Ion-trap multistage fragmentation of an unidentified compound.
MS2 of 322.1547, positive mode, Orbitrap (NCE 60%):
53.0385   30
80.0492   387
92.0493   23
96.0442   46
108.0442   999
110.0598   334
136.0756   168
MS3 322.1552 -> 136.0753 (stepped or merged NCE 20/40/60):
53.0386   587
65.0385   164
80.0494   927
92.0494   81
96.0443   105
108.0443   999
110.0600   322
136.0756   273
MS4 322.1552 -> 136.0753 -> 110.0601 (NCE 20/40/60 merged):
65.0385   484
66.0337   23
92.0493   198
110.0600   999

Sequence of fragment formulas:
C19H20N3O2+ -(C11H10N2O)-> C8H10NO+ -(C2H2)-> C6H8NO+
{"adduct": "[M+H]+", "formula": "C19H19N3O2", "smiles": "CCOc1ncccc1CN(C)C(=O)c1ccc2ccccc2n1", "name": "N-[(2-ETHOXYPYRIDIN-3-YL)METHYL]-N-METHYLQUINOLINE-2-CARBOXAMIDE"}
